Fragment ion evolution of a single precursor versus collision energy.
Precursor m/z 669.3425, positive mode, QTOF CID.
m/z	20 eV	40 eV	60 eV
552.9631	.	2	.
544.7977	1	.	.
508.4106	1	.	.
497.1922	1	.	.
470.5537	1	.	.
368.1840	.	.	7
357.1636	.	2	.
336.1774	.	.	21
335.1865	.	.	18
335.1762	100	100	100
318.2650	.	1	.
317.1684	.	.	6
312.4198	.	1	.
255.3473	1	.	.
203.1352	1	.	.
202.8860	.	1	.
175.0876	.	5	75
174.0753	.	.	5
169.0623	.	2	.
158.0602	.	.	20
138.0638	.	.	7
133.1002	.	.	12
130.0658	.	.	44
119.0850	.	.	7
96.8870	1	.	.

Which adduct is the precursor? [2M+H]+. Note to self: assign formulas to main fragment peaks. 335.1762 C21H23N2O2+; 175.0876 C10H11N2O+; 158.0602 C10H8NO+; 133.1002 C10H13+; 130.0658 C9H8N+. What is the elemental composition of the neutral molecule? C21H22N2O2. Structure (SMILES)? CCc1ccc(CCC(=O)NCc2cc(=O)[nH]c3ccccc23)cc1. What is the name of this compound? 3-(4-ethylphenyl)-N-[(2-oxo-1,2-dihydroquinolin-4-yl)methyl]propanamide.
